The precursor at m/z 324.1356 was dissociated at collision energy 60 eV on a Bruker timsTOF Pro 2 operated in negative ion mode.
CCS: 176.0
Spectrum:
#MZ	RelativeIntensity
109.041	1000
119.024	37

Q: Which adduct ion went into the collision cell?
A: [M-H]-
Q: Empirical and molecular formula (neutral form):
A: C18H19N3O3
Q: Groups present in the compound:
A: amide, benzene ring, pyridine, pyrrolidine
Q: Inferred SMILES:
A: O=C(Nc1ncccc1O)C1CCCN1C(=O)Cc1ccccc1
